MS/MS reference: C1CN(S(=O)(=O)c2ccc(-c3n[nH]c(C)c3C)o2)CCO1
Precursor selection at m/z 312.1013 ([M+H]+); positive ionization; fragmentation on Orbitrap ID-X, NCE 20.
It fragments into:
Abundant, above 30% of base peak: m/z 161.0709 [C9H9N2O+] / 162.0787 [C9H10N2O+] / 177.0659 / 225.0330 [C9H9N2O3S+] / 312.1014 [C13H18N3O4S+]
Less abundant, 5-30%: m/z 86.0599 [C4H8NO+] / 133.0760 [C8H9N2+] / 248.1395
Low abundance, below 5%: m/z 134.0270 [C4H8NO2S+] / 163.0865 [C9H11N2O+]
